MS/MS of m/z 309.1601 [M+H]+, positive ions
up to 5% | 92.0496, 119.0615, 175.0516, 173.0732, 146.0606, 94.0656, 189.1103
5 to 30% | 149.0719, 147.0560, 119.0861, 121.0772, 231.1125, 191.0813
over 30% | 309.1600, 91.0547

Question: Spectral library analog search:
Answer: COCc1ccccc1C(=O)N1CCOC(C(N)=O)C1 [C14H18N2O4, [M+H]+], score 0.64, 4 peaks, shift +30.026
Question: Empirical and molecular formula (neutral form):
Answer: C19H20N2O2
Question: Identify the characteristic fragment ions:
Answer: 91.0547 = benzyl/tropylium
Question: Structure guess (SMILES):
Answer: CCC(CC(=O)Nc1ccc2c(c1)CC(=O)N2)c1ccccc1
Question: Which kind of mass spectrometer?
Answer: Bruker timsTOF Pro 2
Question: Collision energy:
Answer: 20/40/60 eV combined
Question: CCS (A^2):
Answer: 179.1
